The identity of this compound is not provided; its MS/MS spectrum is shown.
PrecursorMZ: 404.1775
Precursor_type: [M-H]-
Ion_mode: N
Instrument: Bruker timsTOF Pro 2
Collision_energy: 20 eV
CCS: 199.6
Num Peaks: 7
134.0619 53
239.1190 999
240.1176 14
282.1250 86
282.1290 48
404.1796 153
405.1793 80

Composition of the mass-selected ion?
C24H23FN3O2-
Peak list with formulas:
282.1250 C16H16N3O2-; 239.1190 C15H15N2O-
What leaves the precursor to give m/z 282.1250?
C8H7F
What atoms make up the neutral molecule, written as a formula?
C24H24FN3O2
Canonical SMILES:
N(Cc1ccccc1)(Cc1cccc(C(N)=O)c1)C(=O)NCCc1ccc(F)cc1
